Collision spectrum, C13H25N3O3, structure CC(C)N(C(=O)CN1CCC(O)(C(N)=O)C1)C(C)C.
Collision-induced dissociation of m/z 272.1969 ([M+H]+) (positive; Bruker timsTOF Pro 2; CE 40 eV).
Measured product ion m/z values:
125.0713 100
143.0818 96
98.0604 31
108.0449 15
96.0448 5
126.0553 4
86.0606 3
83.0610 3
